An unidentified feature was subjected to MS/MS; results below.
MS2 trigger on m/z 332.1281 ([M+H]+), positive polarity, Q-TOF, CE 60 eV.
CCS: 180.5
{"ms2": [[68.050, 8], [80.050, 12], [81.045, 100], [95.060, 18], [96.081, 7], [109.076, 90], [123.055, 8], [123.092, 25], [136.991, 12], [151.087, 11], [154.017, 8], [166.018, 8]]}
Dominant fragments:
123.092 C7H11N2+; 109.076 C6H9N2+; 81.045 C4H5N2+
How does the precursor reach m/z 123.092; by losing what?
C9H8ClN3O
Composition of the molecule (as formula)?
C16H18ClN5O
Number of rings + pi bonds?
10
Assigned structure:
CCn1cc(C2OCCCC2Nc2ncc(C#N)cc2Cl)cn1
What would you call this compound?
5-chloro-6-{[(2R,3S)-2-(1-ethyl-1H-pyrazol-4-yl)oxan-3-yl]amino}pyridine-3-carbonitrile
